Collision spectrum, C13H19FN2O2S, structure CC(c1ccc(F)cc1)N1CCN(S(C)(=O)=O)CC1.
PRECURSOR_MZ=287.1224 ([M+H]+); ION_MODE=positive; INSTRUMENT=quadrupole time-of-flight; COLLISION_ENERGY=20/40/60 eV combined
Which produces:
mz_array: [123.0613,103.0547,165.0700,77.0396,85.0770,87.0926]
intensity_array: [100,47,22,16,4,3]
ann: ["C8H8F+","C8H7+",null,null,"C4H9N2+","C4H11N2+"]
CCS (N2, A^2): 160.8
